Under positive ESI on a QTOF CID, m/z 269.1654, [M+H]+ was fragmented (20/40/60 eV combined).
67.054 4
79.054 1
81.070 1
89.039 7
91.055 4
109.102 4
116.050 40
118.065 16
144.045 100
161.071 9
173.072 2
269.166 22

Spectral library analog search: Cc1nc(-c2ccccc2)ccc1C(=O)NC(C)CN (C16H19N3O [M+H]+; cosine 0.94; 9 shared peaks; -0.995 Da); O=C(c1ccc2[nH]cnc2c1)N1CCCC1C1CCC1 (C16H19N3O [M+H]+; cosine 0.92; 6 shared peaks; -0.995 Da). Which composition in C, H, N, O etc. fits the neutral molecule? C17H20N2O. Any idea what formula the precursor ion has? C17H21N2O+. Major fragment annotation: 144.045 C9H6NO+, 118.065 C8H8N+, 116.050 C8H6N+. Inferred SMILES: O=C(NC1CC12CCCCC2)c1ccc2cc[nH]c2c1.
